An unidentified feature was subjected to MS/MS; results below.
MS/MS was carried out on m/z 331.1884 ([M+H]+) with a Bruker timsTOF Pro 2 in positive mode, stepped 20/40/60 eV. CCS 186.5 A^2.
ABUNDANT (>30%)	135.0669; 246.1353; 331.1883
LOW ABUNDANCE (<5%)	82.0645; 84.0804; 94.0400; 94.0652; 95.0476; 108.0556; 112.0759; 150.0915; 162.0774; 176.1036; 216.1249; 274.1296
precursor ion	C16H23N6O2+
fragments	246.1353 C12H16N5O+, 162.0774 C7H8N5+, 135.0669 C6H7N4+
diagnostic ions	84.0804 = tetrahydropyridinium (piperidine type)
formula	C16H22N6O2
smiles	Cc1nc2ccc(N3CCC(C(O)C(=O)NC4CC4)CC3)nn2n1
